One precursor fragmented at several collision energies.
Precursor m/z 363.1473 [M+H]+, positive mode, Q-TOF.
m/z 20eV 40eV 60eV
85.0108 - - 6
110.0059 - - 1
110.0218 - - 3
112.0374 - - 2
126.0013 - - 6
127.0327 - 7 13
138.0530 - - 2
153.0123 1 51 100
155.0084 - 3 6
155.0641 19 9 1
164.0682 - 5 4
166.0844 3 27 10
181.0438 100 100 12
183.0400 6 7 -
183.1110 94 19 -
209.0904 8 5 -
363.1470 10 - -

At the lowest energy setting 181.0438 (C8H9N2OS+) is the base peak; at the highest, 153.0123 (C6H5N2OS+) is.
FRAGMENTS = 183.1110 C7H14F3N2+, 181.0438 C8H9N2OS+, 166.0844 C7H11F3N+, 155.0641 C7H11N2S+, 153.0123 C6H5N2OS+, 127.0327 C5H7N2S+
FORMULA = C15H21F3N4OS
SMILES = O=C(NCC1CCN(CC(F)(F)F)C1)Nc1nc(C2CCC2)cs1
